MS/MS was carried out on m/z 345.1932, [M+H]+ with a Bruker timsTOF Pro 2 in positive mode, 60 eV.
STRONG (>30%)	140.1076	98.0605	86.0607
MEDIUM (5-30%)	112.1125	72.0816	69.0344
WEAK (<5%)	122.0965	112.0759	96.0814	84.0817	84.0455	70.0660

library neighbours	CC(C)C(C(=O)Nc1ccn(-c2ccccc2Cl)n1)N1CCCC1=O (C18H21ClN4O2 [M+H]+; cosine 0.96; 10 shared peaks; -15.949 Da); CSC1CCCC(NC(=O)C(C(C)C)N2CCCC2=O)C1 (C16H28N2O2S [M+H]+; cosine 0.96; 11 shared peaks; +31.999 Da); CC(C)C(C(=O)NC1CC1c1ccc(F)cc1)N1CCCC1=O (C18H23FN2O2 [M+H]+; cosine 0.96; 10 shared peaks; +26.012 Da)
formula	C18H24N4O3
groups	amide; lactam; furan; pyrazole
name	3-methyl-N-[4-methyl-3-(5-methylfuran-2-yl)-1H-pyrazol-5-yl]-2-(2-oxopyrrolidin-1-yl)butanamide
smiles	Cc1ccc(-c2n[nH]c(NC(=O)C(C(C)C)N3CCCC3=O)c2C)o1
